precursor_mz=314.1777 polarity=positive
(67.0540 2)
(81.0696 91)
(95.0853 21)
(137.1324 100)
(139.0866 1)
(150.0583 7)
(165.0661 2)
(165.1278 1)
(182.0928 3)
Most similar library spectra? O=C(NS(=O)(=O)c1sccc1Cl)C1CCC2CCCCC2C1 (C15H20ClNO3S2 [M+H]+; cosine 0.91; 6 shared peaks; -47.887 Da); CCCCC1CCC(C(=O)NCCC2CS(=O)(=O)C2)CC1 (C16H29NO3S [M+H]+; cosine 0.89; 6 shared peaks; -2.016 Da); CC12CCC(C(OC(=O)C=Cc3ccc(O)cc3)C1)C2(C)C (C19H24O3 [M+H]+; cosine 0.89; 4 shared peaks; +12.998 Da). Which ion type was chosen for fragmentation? [M+H]+. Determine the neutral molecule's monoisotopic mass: 313.1712. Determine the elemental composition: C16H27NO3S. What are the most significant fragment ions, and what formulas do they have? 137.1324 C10H17+, 95.0853 C7H11+, 81.0696 C6H9+. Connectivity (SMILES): O=C(NC1CCS(=O)(=O)CC1)C1CCC2CCCCC2C1. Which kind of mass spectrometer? Orbitrap ID-X. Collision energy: NCE 30.
